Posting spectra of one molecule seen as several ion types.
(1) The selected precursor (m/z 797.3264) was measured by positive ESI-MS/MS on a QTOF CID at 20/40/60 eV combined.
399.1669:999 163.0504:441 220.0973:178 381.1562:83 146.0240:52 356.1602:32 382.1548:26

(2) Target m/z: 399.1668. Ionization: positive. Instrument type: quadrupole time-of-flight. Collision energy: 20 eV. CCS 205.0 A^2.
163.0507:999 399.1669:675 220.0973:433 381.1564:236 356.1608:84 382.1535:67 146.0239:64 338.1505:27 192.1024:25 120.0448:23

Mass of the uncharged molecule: 398.1596 from 797.3264 as [2M+H]+, 398.1595 from 399.1668 as [M+H]+.
{"formula": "C20H22N4O5", "fragments": "from the [2M+H]+ precursor, 399.1669 C20H23N4O5+; 381.1562 C20H21N4O4+; 220.0973 C12H14NO3+; 163.0504 C8H7N2O2+; 146.0240 C8H4NO2+", "smiles": "COc1cc(OC)cc(N2CCC(NC(=O)c3cccc(NC(N)=O)c3)C2=O)c1"}
